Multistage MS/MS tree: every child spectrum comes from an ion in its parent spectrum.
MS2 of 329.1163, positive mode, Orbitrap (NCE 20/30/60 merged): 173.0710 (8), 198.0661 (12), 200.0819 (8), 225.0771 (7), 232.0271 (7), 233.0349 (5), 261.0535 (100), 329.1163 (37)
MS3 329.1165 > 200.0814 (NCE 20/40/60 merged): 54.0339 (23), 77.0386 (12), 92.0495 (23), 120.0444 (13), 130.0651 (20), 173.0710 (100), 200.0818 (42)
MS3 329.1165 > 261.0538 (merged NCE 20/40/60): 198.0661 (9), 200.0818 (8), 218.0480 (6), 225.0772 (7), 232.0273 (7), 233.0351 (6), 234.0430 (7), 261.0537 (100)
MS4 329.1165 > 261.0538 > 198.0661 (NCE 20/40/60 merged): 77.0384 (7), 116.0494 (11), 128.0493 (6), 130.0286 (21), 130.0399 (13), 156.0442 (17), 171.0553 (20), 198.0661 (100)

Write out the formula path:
C17H18ClN4O+ -(C6H8ClN)-> C11H10N3O+
C17H18ClN4O+ -(C5H8)-> C12H10ClN4O+ -(CH2ClN)-> C11H8N3O+
- What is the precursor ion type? [M+H]+
- Candidate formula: C17H17ClN4O
- Structure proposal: CN1C(=O)c2ccccc2N(C2CCCC2)c2nc(Cl)ncc21
